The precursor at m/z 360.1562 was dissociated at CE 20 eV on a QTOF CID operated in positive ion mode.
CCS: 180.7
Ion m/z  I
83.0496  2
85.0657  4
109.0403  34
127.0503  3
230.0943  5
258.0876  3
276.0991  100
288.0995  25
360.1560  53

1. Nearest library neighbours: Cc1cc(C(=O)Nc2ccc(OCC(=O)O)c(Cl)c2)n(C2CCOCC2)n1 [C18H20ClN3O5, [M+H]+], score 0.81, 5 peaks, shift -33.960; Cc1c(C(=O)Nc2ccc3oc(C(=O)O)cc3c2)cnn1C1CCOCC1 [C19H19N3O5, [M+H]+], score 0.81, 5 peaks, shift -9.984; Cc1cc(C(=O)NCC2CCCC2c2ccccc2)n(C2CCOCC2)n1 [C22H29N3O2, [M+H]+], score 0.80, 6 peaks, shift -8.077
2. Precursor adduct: [M+H]+
3. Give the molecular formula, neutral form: C18H21N3O5
4. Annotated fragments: 288.0995 C14H14N3O4+, 276.0991 C13H14N3O4+, 230.0943 C12H12N3O2+, 109.0403 C5H5N2O+, 85.0657 C5H9O+
5. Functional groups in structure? carboxylic acid, amide, benzene ring, pyrazole
6. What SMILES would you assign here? Cc1cc(C(=O)Nc2cccc(OCC(=O)O)c2)n(C2CCOCC2)n1
